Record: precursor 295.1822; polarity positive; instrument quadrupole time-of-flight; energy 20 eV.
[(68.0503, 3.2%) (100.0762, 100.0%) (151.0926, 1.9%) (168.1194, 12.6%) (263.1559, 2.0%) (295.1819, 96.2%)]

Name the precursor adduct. [M+H]+. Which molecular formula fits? C16H23FN2O2. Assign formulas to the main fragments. 168.1194 C10H15FN+; 100.0762 C5H10NO+; 68.0503 C4H6N+. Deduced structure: COC1CNC(C(=O)NCC(C)(C)c2cccc(F)c2)C1.
